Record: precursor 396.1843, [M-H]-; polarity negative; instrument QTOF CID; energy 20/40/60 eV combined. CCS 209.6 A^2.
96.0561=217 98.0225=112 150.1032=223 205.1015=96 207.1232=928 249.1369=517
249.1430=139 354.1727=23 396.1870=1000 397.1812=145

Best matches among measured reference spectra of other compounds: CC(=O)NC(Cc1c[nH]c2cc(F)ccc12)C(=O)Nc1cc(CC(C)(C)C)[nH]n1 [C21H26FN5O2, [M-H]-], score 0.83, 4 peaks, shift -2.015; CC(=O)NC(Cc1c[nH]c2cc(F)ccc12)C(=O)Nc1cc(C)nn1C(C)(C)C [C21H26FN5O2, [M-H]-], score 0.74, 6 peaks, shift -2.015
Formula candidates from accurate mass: C21H24FN5O2 (+0.4 ppm), C21H27N5OS (-5.2 ppm), C17H28N5O4P (+9.3 ppm); 69 CHNOPSFCl formulas within 10 ppm
Neutral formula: C21H24FN5O2
Give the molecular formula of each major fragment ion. 249.1369 C12H17N4O2-, 207.1232 C10H15N4O-, 150.1032 C8H12N3-, 96.0561 C4H6N3-
2D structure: CC(=O)NC(Cc1c[nH]c2cc(F)ccc12)C(=O)Nc1c(C)cnn1CC1CC1
